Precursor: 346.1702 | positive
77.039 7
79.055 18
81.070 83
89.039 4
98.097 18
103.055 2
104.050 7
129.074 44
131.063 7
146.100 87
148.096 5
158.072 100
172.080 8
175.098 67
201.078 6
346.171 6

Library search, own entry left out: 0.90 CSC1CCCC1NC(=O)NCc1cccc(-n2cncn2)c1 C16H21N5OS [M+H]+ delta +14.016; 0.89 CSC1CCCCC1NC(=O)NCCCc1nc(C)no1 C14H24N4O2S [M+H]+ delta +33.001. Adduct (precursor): [M+H]+. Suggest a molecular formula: C17H23N5OS. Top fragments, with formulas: 175.098 C9H11N4+; 172.080 C8H14NOS+; 158.072 C9H8N3+; 146.100 C7H16NS+; 129.074 C7H13S+; 98.097 C6H12N+; 81.070 C6H9+; 79.055 C6H7+. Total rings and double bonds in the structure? 9. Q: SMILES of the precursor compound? CSC1CCCCC1NC(=O)NCc1cccc(-n2cncn2)c1. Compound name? 3-[2-(methylsulfanyl)cyclohexyl]-1-{[3-(1H-1,2,4-triazol-1-yl)phenyl]methyl}urea. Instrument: Bruker timsTOF Pro 2. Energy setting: 20/40/60 eV combined. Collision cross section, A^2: 178.9.
